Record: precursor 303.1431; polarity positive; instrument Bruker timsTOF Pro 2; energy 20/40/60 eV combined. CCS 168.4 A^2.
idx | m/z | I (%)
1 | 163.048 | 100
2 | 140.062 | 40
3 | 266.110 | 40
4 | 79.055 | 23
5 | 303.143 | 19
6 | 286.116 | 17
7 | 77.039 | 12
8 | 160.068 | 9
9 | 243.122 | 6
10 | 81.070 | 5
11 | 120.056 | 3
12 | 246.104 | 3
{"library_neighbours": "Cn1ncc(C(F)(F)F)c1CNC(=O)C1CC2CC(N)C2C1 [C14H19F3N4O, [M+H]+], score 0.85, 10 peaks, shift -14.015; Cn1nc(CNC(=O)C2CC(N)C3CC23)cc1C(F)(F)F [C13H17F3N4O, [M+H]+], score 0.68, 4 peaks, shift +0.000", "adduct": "[M+H]+", "neutral_mass": "302.1354", "formula": "C13H17F3N4O", "fragments": "286.116 C13H15F3N3O+, 266.110 C13H14F2N3O+, 163.048 C6H6F3N2+, 140.062 C6H7FN3+, 79.055 C6H7+", "smiles": "Cn1ncc(C(F)(F)F)c1CNC(=O)C1CC(N)C2CC12"}
